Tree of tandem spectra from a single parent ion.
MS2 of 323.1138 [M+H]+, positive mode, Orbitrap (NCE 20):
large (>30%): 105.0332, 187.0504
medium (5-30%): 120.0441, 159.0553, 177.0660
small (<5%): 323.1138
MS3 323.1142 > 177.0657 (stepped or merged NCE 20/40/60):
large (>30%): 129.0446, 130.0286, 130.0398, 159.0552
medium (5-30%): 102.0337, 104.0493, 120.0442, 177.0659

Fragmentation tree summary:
C17H15N4O3+ -(C8H6N2O)-> C9H9N2O2+
formula	C17H14N4O3
name	N'-[2-(4-oxoquinazolin-3-yl)acetyl]benzohydrazide
smiles	c1ccc2c(=O)n(CC(=O)NNC(=O)c3ccccc3)cnc2c1
